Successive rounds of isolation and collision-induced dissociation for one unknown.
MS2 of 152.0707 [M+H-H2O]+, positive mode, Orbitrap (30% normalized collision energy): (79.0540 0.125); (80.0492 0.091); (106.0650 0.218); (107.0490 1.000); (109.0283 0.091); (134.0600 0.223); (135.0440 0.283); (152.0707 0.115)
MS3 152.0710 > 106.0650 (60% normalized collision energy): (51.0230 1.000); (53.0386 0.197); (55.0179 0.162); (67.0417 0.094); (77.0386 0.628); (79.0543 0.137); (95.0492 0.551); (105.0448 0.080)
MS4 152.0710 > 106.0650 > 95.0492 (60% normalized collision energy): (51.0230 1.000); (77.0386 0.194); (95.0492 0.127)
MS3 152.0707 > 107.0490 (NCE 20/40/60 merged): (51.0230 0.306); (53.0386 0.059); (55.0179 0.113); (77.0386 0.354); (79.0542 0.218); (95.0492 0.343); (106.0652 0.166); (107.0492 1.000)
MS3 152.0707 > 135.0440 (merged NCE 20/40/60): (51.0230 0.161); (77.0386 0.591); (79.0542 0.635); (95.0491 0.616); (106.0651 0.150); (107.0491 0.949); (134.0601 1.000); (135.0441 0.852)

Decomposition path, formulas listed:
C8H10NO2+ -(CH2O2)-> C7H8N+
C8H10NO2+ -(CH3NO)-> C7H7O+
C8H10NO2+ -(H3N)-> C8H7O2+
What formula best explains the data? C8H11NO3
Identify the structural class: Benzenediols
Predicted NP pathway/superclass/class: Alkaloids > Tyrosine alkaloids
Structure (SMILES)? NCC(O)c1ccc(O)c(O)c1
Chemical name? norepinephrine
Organisms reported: Vicia faba, Portulaca oleracea, Homo sapiens and others
